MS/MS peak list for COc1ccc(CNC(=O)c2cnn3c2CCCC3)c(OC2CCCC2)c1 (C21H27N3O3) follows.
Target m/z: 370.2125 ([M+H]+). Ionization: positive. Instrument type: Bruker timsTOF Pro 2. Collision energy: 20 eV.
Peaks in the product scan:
<pre>
• 205.1229 1000 "C13H17O2+"
• 137.0604 573 "C8H9O2+"
• 149.0717 324 "C8H9N2O+"
• 370.2138 74 "C21H28N3O3+"
• 178.0983 25 "C9H12N3O+"
• 302.1508 23 "C16H20N3O3+"
</pre>
